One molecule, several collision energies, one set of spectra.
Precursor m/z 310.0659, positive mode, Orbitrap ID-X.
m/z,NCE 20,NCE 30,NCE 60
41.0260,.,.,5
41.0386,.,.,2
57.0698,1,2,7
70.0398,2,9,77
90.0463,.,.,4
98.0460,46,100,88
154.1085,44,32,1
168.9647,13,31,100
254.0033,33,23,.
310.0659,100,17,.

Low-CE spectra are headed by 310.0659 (C12H17BrN5+); high-CE spectra are headed by 168.9647 (C7H6Br+).
- Which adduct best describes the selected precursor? [M+H]+
- Suggest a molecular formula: C12H16BrN5
- Canonical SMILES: CCCCn1nnc(NCc2ccc(Br)cc2)n1
